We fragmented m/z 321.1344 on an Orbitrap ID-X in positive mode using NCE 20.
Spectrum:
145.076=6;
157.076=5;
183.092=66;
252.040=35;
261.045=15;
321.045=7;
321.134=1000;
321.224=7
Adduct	[M+H]+
Formula	C18H16N4O2
Fragments	183.092 C12H11N2+
Rdbe	13
Groups	amide, benzene ring, pyridine
Smiles	c1cccc2nccc(N3CC(Oc4ccnc(C(N)=O)c4)C3)c12
